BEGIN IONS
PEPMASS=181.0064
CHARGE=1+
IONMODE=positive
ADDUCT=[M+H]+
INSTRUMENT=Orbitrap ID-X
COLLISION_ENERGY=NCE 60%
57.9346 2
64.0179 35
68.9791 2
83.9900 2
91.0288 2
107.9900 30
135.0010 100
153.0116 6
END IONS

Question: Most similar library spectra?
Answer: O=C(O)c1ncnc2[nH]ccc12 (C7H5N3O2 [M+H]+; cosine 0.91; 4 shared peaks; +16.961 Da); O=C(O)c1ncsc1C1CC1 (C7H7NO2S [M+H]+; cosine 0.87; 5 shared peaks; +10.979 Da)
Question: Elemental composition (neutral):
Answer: C7H4N2O2S
Question: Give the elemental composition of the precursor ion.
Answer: C7H5N2O2S+
Question: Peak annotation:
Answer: 153.0116 C6H5N2OS+, 135.0010 C6H3N2S+
Question: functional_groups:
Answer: carboxylic acid, thiophene, pyrimidine
Question: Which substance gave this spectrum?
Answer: thieno[2,3-d]pyrimidine-4-carboxylic acid
Question: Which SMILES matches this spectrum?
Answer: O=C(O)c1ncnc2sccc12
